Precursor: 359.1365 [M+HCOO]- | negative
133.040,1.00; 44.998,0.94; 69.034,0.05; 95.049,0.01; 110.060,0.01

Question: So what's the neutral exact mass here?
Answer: 314.1379
Question: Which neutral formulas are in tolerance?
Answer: C9H18N10OS (-0.9 ppm), C16H18N4O3 (+1.3 ppm), C13H25ClF2N2S (-3.8 ppm); 19 CHNOPSFCl formulas within 5 ppm
Question: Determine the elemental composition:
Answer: C16H18N4O3
Question: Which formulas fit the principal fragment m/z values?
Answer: 69.034 C4H5O-
Question: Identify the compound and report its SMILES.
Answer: c1(-c2ccoc2)cnn(CCNC(=O)Cc2c(C)noc2C)c1
Question: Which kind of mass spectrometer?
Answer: Orbitrap ID-X
Question: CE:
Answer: 60% (normalized)
